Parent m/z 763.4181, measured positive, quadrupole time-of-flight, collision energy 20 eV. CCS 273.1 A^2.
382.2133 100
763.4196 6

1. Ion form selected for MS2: [2M+H]+
2. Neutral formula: C22H27N3O3
